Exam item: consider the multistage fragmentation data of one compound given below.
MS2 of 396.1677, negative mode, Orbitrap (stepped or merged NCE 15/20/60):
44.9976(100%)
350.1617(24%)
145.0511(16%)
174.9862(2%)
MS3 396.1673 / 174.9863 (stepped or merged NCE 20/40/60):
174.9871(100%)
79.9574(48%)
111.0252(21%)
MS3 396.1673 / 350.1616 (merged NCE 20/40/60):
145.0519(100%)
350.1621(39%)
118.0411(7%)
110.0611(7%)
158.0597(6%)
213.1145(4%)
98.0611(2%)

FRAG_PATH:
C20H22N5O4-, minus CH2O2 gives C19H20N5O2-
- Adduct: [M+HCOO]-
- What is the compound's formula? C19H21N5O2
- Structure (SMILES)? Cc1ccc(CNC(=O)C2CCN(c3cnc4nccnc4c3)CC2)o1
- Which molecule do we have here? N-[(5-METHYLFURAN-2-YL)METHYL]-1-{PYRIDO[2,3-B]PYRAZIN-7-YL}PIPERIDINE-4-CARBOXAMIDE
